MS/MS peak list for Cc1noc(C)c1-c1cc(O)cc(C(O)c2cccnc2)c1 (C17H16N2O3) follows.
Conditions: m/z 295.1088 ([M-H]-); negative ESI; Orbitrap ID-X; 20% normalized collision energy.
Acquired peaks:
145.053 6 C9H7NO-
146.061 3 C9H8NO-
187.063 6 C11H9NO2-
188.071 20 C11H10NO2-
216.066 3 C12H10NO3-
235.087 5 C15H11N2O-
252.089 6 C15H12N2O2-
253.097 5 C15H13N2O2-
277.097 9 C17H13N2O2-
295.107 100 C17H15N2O3-
